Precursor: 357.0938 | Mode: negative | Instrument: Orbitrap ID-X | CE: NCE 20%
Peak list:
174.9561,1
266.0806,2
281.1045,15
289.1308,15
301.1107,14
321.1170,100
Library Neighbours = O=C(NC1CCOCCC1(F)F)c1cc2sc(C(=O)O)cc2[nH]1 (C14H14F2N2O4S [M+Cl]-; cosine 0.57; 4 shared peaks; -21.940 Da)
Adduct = [M+Cl]-
Neutral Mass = 322.1241
Formula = C15H16F2N4O2
Precursor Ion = C15H16ClF2N4O2-
Fragments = 321.1170 C15H15F2N4O2-, 301.1107 C15H14FN4O2-, 281.1045 C15H13N4O2-
Neutral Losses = ClH (hydrogen chloride) to 321.1170
Smiles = CC(=O)Nc1cc(C(=O)Nc2cnn(C)c2C(F)F)ccc1C
Name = N-[5-(difluoromethyl)-1-methyl-1H-pyrazol-4-yl]-3-acetamido-4-methylbenzamide
